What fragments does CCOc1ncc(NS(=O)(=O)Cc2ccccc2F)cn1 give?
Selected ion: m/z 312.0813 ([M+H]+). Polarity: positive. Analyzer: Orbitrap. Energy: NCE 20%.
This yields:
#mass/charge	Rel. Int.	ion
109.0448	19	C7H6F+
111.0427	6	C4H5N3O+
139.0739	26	C6H9N3O+
158.0018	18	C4H4N3O2S+
186.0331	11	C6H8N3O2S+
220.0881	36
248.1193	9
284.0499	100	C11H11FN3O3S+
312.0811	78	C13H15FN3O3S+
